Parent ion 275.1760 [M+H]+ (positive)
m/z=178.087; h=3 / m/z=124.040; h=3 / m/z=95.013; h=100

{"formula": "C16H22N2O2", "name": "1-(furan-3-carbonyl)-N-(hex-1-yn-3-yl)piperidin-4-amine", "smiles": "C#CC(CCC)NC1CCN(C(=O)c2ccoc2)CC1", "instrument": "Bruker timsTOF Pro 2", "collision_energy": "40 eV", "ccs": "163.1"}
